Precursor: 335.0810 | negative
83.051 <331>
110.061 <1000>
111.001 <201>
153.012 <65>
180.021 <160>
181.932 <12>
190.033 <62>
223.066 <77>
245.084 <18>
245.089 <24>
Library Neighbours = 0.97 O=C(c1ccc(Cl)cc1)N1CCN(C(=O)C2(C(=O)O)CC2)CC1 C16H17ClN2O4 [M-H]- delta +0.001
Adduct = [M+HCOO]-
Candidate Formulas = C13H14N4O2S (-3.3 ppm), C10H15ClF4N2O (+6.5 ppm), C8H18O11 (-7.3 ppm); 51 CHNOPSFCl formulas within 10 ppm
Formula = C13H14N4O2S
Precursor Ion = C14H15N4O4S-
Fragments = 223.066 C9H11N4OS-, 111.001 C4H3N2S-, 110.061 C6H8NO-, 83.051 C5H7O-
Smiles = O=C(O)C1CCCN(c2nnc(-c3ccccn3)s2)C1
Instrument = Bruker timsTOF Pro 2
Collision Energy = 40 eV
Ccs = 190.8
